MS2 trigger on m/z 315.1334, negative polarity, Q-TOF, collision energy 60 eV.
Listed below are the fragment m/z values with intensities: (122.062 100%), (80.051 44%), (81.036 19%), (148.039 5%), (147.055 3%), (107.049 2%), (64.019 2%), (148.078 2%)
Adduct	[M-H]-
Formula	C15H19F3N2O2
Rdbe	6
Groups	amide; pyridine; trifluoromethyl
Smiles	Cc1cc(C)c(C(=O)N(CCC(F)(F)F)CC2CC2)c(=O)[nH]1
